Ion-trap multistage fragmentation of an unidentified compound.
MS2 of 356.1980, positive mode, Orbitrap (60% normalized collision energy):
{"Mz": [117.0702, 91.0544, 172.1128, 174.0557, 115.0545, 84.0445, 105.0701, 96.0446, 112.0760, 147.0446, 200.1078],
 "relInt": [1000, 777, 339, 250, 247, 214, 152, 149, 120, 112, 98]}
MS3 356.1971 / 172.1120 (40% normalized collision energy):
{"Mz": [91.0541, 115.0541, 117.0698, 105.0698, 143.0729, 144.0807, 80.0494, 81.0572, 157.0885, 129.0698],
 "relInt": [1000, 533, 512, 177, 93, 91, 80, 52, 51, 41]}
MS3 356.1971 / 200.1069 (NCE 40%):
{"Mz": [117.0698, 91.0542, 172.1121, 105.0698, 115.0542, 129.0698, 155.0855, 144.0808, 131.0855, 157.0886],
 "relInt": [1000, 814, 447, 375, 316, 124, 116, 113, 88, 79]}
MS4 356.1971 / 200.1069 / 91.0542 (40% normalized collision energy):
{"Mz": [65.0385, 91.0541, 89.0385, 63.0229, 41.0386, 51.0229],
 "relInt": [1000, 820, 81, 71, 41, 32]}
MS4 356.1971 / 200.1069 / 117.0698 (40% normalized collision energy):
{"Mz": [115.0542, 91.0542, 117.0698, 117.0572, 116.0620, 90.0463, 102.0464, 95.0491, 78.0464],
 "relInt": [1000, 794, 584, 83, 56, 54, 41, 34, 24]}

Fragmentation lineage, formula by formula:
C20H26N3O3+, minus C8H12N2O3 gives C12H14N+
C20H26N3O3+, minus C7H12N2O2 gives C13H14NO+, minus C6H7NO gives C7H7+
C20H26N3O3+, minus C7H12N2O2 gives C13H14NO+, minus C4H5NO gives C9H9+
{"adduct": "[M+H]+", "formula": "C20H25N3O3", "smiles": "CC1(C(=O)NC2CC(=O)N(C3CC3c3ccccc3)C2)CCC(=O)NC1"}
